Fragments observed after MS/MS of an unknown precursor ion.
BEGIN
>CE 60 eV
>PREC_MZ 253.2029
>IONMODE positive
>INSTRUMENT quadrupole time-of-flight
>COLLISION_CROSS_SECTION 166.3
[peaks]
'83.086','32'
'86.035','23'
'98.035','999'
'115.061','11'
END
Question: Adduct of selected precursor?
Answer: [M+H]+
Question: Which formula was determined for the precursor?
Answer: C13H25N4O+
Question: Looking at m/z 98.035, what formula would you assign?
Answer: C3H4N3O+
Question: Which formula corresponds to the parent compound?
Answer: C13H24N4O
Question: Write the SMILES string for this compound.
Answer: C1CC(CCC(C)C)C(NCc2nc(=O)[nH][nH]2)C1
